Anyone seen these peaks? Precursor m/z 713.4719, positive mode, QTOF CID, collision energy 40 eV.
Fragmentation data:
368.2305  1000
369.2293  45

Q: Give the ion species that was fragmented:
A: [2M+Na]+
Q: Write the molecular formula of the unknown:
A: C20H31N3O2
Q: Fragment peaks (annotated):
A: 368.2305 C20H31N3NaO2+
